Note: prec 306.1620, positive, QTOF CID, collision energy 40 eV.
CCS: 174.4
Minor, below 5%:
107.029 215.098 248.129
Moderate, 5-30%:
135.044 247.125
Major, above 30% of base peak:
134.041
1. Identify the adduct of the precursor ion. [M+H]+
2. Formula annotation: C16H20FN3O2
3. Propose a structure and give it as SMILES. CNC(=O)C1(COC)CCCN1Cc1ccc(F)c(C#N)c1
